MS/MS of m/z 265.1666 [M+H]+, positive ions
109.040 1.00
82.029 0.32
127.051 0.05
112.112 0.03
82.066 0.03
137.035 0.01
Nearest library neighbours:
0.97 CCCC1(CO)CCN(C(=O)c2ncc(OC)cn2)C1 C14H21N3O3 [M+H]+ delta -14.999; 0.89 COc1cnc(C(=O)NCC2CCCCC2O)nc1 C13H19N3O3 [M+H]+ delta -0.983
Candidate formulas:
C13H20N4O2 (+2.6 ppm), C11H25N2O3P (-3.6 ppm), C12H24O6 (+7.7 ppm); 7 CHNOPSFCl formulas within 10 ppm
Molecular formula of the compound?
C13H20N4O2
MS2 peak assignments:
109.040 C5H5N2O+; 82.029 C4H4NO+
Index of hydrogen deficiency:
6
Deduced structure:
C(CN)C1CCN(C(=O)c2ncc(OC)cn2)CC1
MS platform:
Bruker timsTOF Pro 2
Energy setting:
60 eV
CCS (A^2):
160.9
